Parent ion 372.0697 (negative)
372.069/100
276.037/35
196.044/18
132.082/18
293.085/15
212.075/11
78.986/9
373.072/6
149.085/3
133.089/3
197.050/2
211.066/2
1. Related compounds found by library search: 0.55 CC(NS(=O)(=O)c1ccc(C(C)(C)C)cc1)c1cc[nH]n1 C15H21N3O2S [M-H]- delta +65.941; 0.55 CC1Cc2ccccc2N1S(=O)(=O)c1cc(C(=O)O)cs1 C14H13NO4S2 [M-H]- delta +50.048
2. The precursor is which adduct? [M-H]-
3. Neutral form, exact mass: 373.0766
4. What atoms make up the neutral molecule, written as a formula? C14H19N3O5S2
5. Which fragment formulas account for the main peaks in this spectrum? 293.085 C13H15N3O3S-, 276.037 C10H14NO4S2-, 212.075 C10H14NO2S-, 196.044 C9H10NO2S-, 132.082 C9H10N-, 78.986 CH3O2S-
6. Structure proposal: Cc1conc1NS(=O)(=O)c1c(C)cc(C)c(NS(C)(=O)=O)c1C
7. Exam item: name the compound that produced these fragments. 3-methanesulfonamido-2,4,6-trimethyl-N-(4-methyl-1,2-oxazol-3-yl)benzene-1-sulfonamide
8. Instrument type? Bruker timsTOF Pro 2
9. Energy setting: stepped 20/40/60 eV
10. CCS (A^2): 178.0
